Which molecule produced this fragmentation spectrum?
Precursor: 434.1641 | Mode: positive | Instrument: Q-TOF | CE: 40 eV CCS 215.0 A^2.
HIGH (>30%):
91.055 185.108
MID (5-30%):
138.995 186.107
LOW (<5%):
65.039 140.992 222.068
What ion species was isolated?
[M+H]+
Write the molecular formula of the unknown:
C25H24ClN3O2
Identify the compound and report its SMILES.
O=C(c1ccc(Cl)cc1)N1CCC(C(=O)N(Cc2ccccc2)c2ccncc2)CC1
